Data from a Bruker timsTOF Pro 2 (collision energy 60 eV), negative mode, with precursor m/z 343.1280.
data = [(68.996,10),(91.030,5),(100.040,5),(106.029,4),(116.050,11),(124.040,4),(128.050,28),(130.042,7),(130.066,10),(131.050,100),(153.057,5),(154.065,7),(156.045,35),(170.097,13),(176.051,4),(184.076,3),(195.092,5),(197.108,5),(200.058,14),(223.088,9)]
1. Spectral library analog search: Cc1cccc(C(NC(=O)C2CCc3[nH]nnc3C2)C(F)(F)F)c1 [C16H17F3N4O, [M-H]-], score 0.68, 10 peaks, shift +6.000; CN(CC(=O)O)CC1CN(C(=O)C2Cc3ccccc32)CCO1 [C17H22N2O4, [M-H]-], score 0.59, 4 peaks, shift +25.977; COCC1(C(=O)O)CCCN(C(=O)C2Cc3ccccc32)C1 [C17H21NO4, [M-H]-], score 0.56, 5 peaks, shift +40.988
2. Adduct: [M-H]-
3. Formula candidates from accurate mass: C16H19F3N2O3 (+1.5 ppm), C19H21FN2OS (-1.7 ppm), C16H22ClF5 (+6.6 ppm), C12H15F3N8O (+9.3 ppm); 71 CHNOPSFCl formulas within 10 ppm
4. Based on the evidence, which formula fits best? C16H19F3N2O3
5. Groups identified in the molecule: amide; alcohol; benzene ring; pyrrolidine; trifluoromethyl
6. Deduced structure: CC(=O)N1CC(O)CC1C(=O)NC(c1cccc(C)c1)C(F)(F)F
